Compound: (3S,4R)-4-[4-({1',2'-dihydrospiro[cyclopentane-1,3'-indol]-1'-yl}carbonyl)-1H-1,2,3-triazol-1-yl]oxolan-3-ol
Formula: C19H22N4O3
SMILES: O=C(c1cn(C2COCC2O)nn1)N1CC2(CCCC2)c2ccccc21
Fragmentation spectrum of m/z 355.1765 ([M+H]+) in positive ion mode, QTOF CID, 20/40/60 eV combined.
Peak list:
[327.1709, 100], [355.1771, 98] <C19H23N4O3+>, [259.1081, 85], [213.1389, 81], [299.1758, 79], [184.1118, 52] <C13H14N+>, [131.0626, 48], [130.0657, 43] <C9H8N+>, [172.1119, 42] <C12H14N+>, [118.0656, 41] <C8H8N+>, [156.0747, 40], [170.0954, 28] <C12H12N+>, [81.0699, 27] <C6H9+>, [196.1111, 26], [214.1380, 25], [247.1076, 24]
